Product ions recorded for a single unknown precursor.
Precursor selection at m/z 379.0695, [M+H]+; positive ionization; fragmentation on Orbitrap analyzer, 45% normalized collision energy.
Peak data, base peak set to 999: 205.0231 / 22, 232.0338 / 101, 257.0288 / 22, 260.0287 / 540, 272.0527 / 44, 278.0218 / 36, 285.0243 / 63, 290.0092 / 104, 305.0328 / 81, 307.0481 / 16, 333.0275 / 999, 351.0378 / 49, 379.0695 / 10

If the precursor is [M+H]+, then M = 379.0695 - 1.0073 = 378.0622 Da.
Taking C16H15FN4O2S2 from the 89 candidates at 5 ppm (+0.5 ppm error, RDBE 11).
Fragment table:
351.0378 C14H12FN4O2S2+, loss of ethylene (C2H4)
333.0275 C14H10FN4OS2+, loss of ethanol (C2H6O)
305.0328 C13H10FN4S2+, loss of C3H6O2
285.0243 C13H6FN4OS+, loss of C3H10OS
Annotation: CCOC(=O)c1sc2nc(SC)nc(Nc3ccc(F)cc3)c2c1N, C16H15FN4O2S2
Similar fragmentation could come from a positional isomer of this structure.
